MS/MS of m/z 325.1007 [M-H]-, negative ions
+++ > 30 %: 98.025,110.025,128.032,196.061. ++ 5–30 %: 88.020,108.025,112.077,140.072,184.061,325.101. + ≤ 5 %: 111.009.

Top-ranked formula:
C15H16F2N2O4
Going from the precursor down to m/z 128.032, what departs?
C9H11NO4
Any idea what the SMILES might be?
O=C(O)CCCNC(=O)C1CC(=O)N(c2cc(F)cc(F)c2)C1
What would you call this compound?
4-{[1-(3,5-difluorophenyl)-5-oxopyrrolidin-3-yl]formamido}butanoic acid
Instrument:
Bruker timsTOF Pro 2
Energy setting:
stepped 20/40/60 eV
CCS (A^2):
171.4
